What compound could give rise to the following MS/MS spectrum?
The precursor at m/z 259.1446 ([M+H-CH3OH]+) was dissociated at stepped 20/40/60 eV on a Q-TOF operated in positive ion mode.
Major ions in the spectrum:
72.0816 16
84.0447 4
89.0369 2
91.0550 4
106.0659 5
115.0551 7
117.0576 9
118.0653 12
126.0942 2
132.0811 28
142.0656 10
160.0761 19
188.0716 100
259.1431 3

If [M+H-CH3OH]+ is correct, the neutral compound is 259.1446 + 31.0189 = 290.1635 Da.
Candidate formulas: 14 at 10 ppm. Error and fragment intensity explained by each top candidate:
C9H22N8OS -0.7 ppm, 67%
C16H22N2O3 +1.7 ppm, 98%
C11H23ClN6O +4.7 ppm, 66%
C10H23N6O2P +5.3 ppm, 95%
C11H22F4N2O2 +6.2 ppm, 54%
The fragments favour C16H22N2O3 (+1.7 ppm; RDBE 7).
Fragment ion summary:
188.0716 C11H10NO2+, loss of C4H9N
160.0761 C10H10NO+, loss of C5H9NO
142.0656 C10H8N+, loss of C5H11NO2
132.0811 C9H10N+, loss of C6H9NO2
118.0653 C8H8N+, loss of C7H11NO2
117.0576 C8H7N+, loss of C7H12NO2
106.0659 C7H8N+, loss of C8H11NO2
84.0447 C4H6NO+, loss of C11H13NO
72.0816 C4H10N+, loss of C11H9NO2
Q: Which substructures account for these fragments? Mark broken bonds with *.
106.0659 *Cc1ccccc1N*
72.0816 *CN(*)C(C)C
Pretty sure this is O(C)Cc1ccccc1NC(=O)C1CC(=O)N(C(C)C)C1 - formula checks out as C16H22N2O3.
